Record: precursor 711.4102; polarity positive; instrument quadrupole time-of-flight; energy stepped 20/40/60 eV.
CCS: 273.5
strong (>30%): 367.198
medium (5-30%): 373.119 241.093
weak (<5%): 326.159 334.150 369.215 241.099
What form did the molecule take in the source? [2M+Na]+. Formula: C20H28N2O3. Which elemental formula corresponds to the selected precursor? C40H56N4NaO6+. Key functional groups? amide; tertiary amine; benzene ring; piperidine. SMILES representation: C=CCOc1ccccc1C(=O)NC1CCN(C2CCOCC2)CC1.
